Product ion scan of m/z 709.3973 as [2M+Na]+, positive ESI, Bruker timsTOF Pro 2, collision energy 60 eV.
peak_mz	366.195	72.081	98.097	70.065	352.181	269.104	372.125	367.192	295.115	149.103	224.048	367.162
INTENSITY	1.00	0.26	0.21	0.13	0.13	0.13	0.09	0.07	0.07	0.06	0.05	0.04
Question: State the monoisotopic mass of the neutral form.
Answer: 343.2042
Question: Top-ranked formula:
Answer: C15H29N5O2S
Question: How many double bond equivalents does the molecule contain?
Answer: 4
Question: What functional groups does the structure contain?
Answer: tertiary amine; sulfonamide; piperidine; imidazole
Question: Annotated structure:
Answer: Cc1nc(S(=O)(=O)N(CCN(C)C)C2CCN(C)CC2)cn1C
